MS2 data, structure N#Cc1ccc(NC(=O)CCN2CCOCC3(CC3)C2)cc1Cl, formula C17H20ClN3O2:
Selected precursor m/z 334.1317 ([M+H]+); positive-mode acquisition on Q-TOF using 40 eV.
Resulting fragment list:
72.045:43[C3H6NO+] 72.081:28[C4H10N+] 86.060:37[C4H8NO+] 94.065:21[C6H8N+] 96.081:64[C6H10N+] 98.060:23[C5H8NO+] 110.097:30[C7H12N+] 112.076:114[C6H10NO+] 112.112:37[C7H14N+] 122.097:25[C8H12N+] 140.107:999[C8H14NO+] 151.006:52[C7H4ClN2+] 179.002:92[C8H4ClN2O+] 179.037:22[C9H8ClN2+] 207.033:47[C10H8ClN2O+]
